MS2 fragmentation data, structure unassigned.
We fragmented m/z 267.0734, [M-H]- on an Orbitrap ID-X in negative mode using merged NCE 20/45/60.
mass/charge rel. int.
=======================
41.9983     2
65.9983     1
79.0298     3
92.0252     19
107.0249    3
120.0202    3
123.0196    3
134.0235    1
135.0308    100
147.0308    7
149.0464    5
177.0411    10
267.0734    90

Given [M-H]-, one obtains M = 267.0734 + 1.0073 = 268.0807 Da.
16 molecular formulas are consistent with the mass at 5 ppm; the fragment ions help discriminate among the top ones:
C10H12N4O5 -0.3 ppm, 100%
C11H16N4S2 -3.6 ppm, 85%
C11H13FN4OS +4.7 ppm, 91%
Discriminating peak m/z 177.0411: C10H12N4O5 explains as C7H5N4O2-; C11H13FN4OS has no candidate.
The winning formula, C10H12N4O5, shows a -0.3 ppm deviation and RDBE 7.
Peak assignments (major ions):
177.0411 C7H5N4O2-, loss of C3H6O3
149.0464 C6H5N4O-, loss of C4H6O4
147.0308 C6H3N4O-, loss of C4H8O4
135.0308 C5H3N4O-, loss of an anhydropentose (C5H8O4)
120.0202 C5H2N3O-, loss of C5H9NO4
Chemotaxonomic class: Nucleosides, nucleotides, and analogues / Pyrazolo3,4-dpyrimidine glycosides
Everything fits c1nc(O)c2cnn(C3OC(CO)C(O)C3O)c2n1, a C10H12N4O5 molecule.
